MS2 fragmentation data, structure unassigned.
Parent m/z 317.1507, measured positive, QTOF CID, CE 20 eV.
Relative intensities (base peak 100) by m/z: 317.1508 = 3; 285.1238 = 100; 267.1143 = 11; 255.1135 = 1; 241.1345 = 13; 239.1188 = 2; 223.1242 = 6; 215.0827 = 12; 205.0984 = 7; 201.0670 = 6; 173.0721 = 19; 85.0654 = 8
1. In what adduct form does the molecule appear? [M+H]+
2. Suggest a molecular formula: C17H20N2O4
3. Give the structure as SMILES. C(=O)(OC)c1c(NC(=O)C2CCCCO2)c2ccccc2n1C
